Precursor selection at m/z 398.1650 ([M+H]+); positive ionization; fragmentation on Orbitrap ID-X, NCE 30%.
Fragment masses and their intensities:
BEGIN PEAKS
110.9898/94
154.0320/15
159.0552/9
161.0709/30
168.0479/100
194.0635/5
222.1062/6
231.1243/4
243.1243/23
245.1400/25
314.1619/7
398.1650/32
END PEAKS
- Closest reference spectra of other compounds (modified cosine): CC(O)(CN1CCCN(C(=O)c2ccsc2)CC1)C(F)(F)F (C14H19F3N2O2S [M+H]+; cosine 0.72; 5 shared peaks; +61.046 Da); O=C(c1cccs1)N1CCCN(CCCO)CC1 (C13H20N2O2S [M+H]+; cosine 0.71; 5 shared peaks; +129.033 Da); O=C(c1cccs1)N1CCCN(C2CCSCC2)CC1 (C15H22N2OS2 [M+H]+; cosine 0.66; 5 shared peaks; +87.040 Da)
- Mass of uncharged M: 397.1572
- What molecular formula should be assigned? C20H23N5O2S
- Top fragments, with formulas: 314.1619 C16H20N5O2+; 245.1400 C13H17N4O+; 243.1243 C13H15N4O+; 194.0635 C10H12NOS+; 168.0479 C8H10NOS+; 159.0552 C9H7N2O+; 154.0320 C7H8NOS+; 110.9898 C5H3OS+
- Anyone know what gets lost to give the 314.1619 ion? C4H4S
- Give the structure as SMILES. CCCc1noc(-c2cccnc2N2CCCN(C(=O)c3cccs3)CC2)n1
- Identified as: 1-[3-(3-PROPYL-1,2,4-OXADIAZOL-5-YL)PYRIDIN-2-YL]-4-(THIOPHENE-2-CARBONYL)-1,4-DIAZEPANE
